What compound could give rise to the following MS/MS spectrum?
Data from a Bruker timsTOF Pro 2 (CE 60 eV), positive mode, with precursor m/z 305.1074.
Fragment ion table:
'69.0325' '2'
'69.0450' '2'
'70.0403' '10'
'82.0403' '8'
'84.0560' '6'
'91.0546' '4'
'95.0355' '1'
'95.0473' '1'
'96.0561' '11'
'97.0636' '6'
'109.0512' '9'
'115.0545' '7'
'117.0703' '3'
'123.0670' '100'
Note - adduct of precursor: [M+H]+. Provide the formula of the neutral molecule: C14H16N4O2S. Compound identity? 4-(2,3-dihydro-1H-indene-5-sulfonyl)-4H,5H,6H,7H-[1,2,4]triazolo[1,5-a]pyrimidine. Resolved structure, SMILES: O=S(=O)(c1ccc2c(c1)CCC2)N1CCCn2ncnc21.
